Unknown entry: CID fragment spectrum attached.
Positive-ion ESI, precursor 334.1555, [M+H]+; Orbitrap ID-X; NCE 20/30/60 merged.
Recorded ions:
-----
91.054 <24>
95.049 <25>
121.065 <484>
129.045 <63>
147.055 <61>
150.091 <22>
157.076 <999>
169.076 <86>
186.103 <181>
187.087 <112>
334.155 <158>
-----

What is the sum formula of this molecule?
C20H19N3O2
List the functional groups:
amide, methoxy, benzene ring
Which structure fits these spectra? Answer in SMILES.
COc1ccc(CC(=O)N2CC(c3cnc4ccccc4n3)C2)cc1
